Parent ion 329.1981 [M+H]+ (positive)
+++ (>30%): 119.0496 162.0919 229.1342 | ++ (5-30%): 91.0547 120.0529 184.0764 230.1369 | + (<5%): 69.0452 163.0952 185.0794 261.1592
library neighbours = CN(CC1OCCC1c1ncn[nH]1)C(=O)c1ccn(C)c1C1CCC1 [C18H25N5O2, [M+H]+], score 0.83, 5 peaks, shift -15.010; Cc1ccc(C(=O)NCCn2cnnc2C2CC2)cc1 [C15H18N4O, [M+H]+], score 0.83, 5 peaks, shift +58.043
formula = C18H24N4O2
fragments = 229.1342 C14H17N2O+; 184.0764 C12H10NO+; 162.0919 C10H12NO+; 119.0496 C8H7O+; 91.0547 C7H7+
smiles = COC1CC(c2ncc[nH]2)N(Cc2cccc(C(=O)N(C)C)c2)C1
instrument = Bruker timsTOF Pro 2
collision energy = 40 eV
ccs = 174.5
